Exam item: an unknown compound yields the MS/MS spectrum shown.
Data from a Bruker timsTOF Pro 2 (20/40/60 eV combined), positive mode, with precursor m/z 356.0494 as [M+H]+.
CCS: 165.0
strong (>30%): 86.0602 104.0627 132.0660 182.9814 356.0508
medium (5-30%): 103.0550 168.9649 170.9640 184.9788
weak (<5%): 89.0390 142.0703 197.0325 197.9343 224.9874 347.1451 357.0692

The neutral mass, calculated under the [M+H]+ assumption, is 356.0494 - 1.0073 = 355.0421 Da.
Allowing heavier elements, C15H18BrNO4 fits at +0.6 ppm (RDBE 7).
Annotated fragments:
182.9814 C8H8Br+, loss of C7H11NO4
132.0660 C5H10NO3+, loss of C10H9BrO
104.0627 C8H8+, loss of C7H11BrNO4
103.0550 C8H7+, loss of C7H12BrNO4
86.0602 C4H8NO+, loss of C11H11BrO3
Fragment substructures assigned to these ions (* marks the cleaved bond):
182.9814 *C(C)c1ccccc1Br
132.0660 *N1CCOC(C(=O)O)C1
104.0627 *c1ccccc1C(*)C
103.0550 *c1ccccc1C(*)C
Identified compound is 4-[3-(2-bromophenyl)butanoyl]morpholine-2-carboxylic acid; C15H18BrNO4; CC(CC(=O)N1CCOC(C(=O)O)C1)c1ccccc1Br
